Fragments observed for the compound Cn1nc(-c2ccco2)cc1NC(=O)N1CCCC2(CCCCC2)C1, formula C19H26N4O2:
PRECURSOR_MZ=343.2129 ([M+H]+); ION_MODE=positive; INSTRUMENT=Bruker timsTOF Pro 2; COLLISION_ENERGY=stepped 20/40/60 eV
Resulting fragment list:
<peaks>
- [343.213,52] (C19H27N4O2+)
- [190.062,100] (C9H8N3O2+)
- [162.067,25] (C8H8N3O+)
- [154.160,26] (C10H20N+)
- [135.056,4] (C7H7N2O+)
- [121.041,5]
- [119.061,9] (C7H7N2+)
- [95.086,5] (C7H11+)
</peaks>
Collision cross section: 189.2
